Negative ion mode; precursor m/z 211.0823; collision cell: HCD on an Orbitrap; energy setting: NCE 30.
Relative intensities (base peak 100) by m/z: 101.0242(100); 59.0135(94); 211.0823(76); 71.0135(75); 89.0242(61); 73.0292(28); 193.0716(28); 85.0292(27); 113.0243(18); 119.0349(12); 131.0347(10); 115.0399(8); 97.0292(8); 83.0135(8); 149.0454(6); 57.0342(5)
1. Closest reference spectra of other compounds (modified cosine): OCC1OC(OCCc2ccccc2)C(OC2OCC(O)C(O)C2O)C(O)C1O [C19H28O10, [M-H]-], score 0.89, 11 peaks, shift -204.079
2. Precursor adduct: [M-H]-
3. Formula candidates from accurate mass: C7H16O7 (-0.1 ppm), C8H15ClF2N2 (+1.9 ppm)
4. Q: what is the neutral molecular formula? C7H16O7
5. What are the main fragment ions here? 193.0716 C7H13O6-, 113.0243 C5H5O3-, 101.0242 C4H5O3-, 89.0242 C3H5O3-, 85.0292 C4H5O2-, 73.0292 C3H5O2-, 71.0135 C3H3O2-, 59.0135 C2H3O2-
6. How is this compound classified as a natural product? Carbohydrates; Saccharides; Monosaccharides
7. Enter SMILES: C(O)(CO)C(O)C(O)C(O)C(O)CO
8. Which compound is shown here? Perseitol
